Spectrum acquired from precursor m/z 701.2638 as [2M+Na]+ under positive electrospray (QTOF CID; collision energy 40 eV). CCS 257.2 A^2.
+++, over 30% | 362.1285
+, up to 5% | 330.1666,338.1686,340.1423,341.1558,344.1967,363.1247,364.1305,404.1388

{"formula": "C19H18FN3O2"}
